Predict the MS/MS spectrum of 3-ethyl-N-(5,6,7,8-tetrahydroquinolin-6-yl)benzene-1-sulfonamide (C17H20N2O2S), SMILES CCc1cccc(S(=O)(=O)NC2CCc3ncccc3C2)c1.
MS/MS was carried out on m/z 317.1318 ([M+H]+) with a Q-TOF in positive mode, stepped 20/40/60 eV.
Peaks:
BIG PEAKS at m/z 317.1336 [C17H21N2O2S+], 132.0809 [C9H10N+].
MID-SIZE PEAKS at m/z 130.0657 [C9H8N+], 117.0579 [C8H7N+], 120.0813 [C8H10N+], 147.0923 [C9H11N2+], 119.0616 [C7H7N2+], 148.0996 [C9H12N2+].
SMALL PEAKS at m/z 115.0550 [C9H7+], 105.0705 [C8H9+].
